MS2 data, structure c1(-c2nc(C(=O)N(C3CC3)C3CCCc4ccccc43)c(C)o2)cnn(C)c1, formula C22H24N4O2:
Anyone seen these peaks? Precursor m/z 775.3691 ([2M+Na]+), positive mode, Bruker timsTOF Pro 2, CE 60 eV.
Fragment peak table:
>30% at m/z 399.179 [C22H24N4NaO2+].
5-30% at m/z 269.102 [C12H14N4NaO2+].
<5% at m/z 213.089 / 239.055 [C10H8N4NaO2+] / 253.070 [C11H10N4NaO2+].
CCS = 278.3
